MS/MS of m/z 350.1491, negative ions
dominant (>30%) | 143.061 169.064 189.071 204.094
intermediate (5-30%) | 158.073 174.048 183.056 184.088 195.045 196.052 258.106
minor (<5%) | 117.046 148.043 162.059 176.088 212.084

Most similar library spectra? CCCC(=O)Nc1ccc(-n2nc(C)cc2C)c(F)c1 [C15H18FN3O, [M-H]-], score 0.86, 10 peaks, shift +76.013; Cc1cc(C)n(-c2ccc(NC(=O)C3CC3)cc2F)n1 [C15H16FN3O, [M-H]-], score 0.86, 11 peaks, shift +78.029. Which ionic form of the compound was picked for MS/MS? [M-H]-. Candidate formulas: C9H23F2N5O7 (-0.5 ppm), C18H20F3N3O (+1.5 ppm), C16H25N5S2 (+3.5 ppm), C17H25ClF3NO (-3.7 ppm); 53 CHNOPSFCl formulas within 10 ppm. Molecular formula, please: C18H20F3N3O. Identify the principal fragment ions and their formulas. 258.106 C14H13FN3O-; 204.094 C11H11FN3-; 196.052 C11H6N3O-; 184.088 C11H10N3-; 176.088 C11H11FN-. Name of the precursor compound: N-[4-(3,5-dimethyl-1H-pyrazol-1-yl)-3-fluorophenyl]-4,4-difluorocyclohexane-1-carboxamide. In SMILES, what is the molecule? Cc1cc(C)n(-c2ccc(NC(=O)C3CCC(F)(F)CC3)cc2F)n1. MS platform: Bruker timsTOF Pro 2. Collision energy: 60 eV. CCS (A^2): 199.7.
